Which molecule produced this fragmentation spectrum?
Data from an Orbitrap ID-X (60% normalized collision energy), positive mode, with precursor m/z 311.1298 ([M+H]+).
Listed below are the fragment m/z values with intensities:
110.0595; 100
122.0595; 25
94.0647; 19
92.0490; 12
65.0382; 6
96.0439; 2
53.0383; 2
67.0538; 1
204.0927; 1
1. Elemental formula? C17H15FN4O
2. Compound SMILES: COc1ncccc1CNc1ncnc(-c2ccccc2)c1F
